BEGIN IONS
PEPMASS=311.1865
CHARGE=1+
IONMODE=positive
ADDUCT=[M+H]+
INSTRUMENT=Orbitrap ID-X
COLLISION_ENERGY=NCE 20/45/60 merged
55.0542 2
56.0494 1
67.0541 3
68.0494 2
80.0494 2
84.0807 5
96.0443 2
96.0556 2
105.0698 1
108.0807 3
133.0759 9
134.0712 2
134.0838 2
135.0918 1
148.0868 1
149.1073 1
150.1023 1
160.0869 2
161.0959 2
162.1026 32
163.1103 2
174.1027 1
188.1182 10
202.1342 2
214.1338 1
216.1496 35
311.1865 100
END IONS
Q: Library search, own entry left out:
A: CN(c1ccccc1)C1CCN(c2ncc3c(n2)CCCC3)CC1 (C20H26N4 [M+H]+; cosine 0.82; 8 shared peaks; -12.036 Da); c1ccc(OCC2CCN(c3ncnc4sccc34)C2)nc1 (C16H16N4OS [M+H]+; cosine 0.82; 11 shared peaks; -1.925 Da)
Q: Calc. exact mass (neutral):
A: 310.1794
Q: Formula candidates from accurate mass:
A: C18H22N4O (-0.4 ppm), C8H20F2N10O (+0.8 ppm), C17H26O5 (+3.9 ppm); 12 CHNOPSFCl formulas within 5 ppm
Q: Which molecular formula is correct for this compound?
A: C18H22N4O
Q: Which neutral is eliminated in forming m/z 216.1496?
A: C5H5NO
Q: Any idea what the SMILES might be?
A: Cc1cc(N2CCC(COc3ccccn3)C2)nc(C2CC2)n1
